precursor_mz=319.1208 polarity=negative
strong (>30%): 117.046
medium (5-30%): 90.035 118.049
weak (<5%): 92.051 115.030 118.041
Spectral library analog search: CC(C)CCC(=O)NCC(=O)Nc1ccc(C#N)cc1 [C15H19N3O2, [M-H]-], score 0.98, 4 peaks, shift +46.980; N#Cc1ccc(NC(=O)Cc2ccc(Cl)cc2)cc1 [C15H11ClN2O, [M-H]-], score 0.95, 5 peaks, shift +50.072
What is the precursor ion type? [M-H]-
Possible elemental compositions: C15H17FN4O3 (-1.2 ppm), C18H16N4O2 (+2.3 ppm), C10H20F4N4OS (-4.1 ppm), C15H17F5N2 (-9.7 ppm); 52 CHNOPSFCl formulas within 10 ppm
Which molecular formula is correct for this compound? C18H16N4O2
Major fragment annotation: 117.046 C7H5N2-, 90.035 C6H4N-
Identified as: N-[3-(cyclopropylcarbamoyl)phenyl]-1H-indazole-3-carboxamide
Translate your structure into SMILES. O=C(NC1CC1)c1cccc(NC(=O)c2n[nH]c3ccccc23)c1
MS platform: Bruker timsTOF Pro 2
Energy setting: 60 eV
Collision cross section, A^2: 184.0
